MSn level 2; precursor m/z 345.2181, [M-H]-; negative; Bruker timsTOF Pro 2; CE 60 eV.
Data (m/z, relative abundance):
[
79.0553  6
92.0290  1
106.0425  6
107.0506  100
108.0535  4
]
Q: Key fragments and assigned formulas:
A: 107.0506 C7H7O-; 106.0425 C7H6O-; 79.0553 C6H7-
Q: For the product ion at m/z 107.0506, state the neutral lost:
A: C13H22N2O2
Q: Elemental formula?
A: C20H30N2O3
Q: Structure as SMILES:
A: O=C(Cc1cccc(O)c1)NCC1(CN2CCOCC2)CCCCC1
